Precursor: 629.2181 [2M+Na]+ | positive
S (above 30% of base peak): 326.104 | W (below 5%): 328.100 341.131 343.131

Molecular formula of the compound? C13H21NO5S. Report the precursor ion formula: C26H42N2NaO10S2+. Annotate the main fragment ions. 326.104 C13H21NNaO5S+. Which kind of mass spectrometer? Bruker timsTOF Pro 2. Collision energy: 40 eV. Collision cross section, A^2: 232.3.
